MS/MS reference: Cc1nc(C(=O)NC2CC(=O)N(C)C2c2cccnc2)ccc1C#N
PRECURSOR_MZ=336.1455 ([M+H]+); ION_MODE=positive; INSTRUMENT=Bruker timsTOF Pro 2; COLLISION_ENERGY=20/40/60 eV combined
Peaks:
<mz_array>90.034 91.055 106.066 116.050 118.065 131.061 132.069 133.076 134.061 144.045 145.041 145.077 147.092 159.056 160.063 175.087 305.104 336.146</mz_array>
<intensity_array>4 8 2 6 20 4 5 2 3 3 2 2 10 4 3 100 9 64</intensity_array>
<ann>"C6H4N+" "" "C7H8N+" "C8H6N+" "C8H8N+" "C8H7N2+" "C8H8N2+" "C8H9N2+" "C8H8NO+" "C9H6NO+" "C8H5N2O+" "C9H9N2+" "C9H11N2+" "C9H7N2O+" "" "C10H11N2O+" "C17H13N4O2+" "C18H18N5O2+"</ann>
Collision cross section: 192.1
